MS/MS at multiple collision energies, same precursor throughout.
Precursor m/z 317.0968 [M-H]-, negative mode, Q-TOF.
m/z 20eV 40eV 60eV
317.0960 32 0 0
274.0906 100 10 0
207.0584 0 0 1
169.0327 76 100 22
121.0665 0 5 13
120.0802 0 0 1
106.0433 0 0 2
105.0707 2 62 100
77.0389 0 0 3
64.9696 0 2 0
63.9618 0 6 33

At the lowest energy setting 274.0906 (C15H16NO2S-) is the base peak; at the highest, 105.0707 (C8H9-) is.
FRAGMENTS: 274.0906 C15H16NO2S-; 169.0327 C8H9O2S-; 121.0665 C8H9O-; 105.0707 C8H9-; 63.9618 O2S-
FORMULA: C16H18N2O3S
SMILES: Cc1ccc(S(=O)(=O)NC(C(N)=O)c2ccccc2)c(C)c1
NAME: 2-(2,4-dimethylbenzenesulfonamido)-2-phenylacetamide
